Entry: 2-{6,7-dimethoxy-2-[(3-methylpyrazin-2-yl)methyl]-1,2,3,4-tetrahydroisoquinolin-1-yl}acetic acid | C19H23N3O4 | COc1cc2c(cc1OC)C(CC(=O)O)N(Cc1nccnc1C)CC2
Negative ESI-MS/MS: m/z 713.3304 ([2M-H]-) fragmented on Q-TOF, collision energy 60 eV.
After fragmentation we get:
107.0614 27 [C6H7N2-] / 144.0810 12 [C10H10N-] / 147.0446 21 [C9H7O2-] / 162.0684 100 [C8H8N3O-] / 164.0838 14 [C8H10N3O-] /
177.0920 20 [C11H13O2-] / 204.1026 24 [C12H14NO2-] / 250.1086 11 [C13H16NO4-] / 282.1251 6 [C16H16N3O2-] / 338.1514 9 [C19H20N3O3-] /
356.1625 32 [C19H22N3O4-]
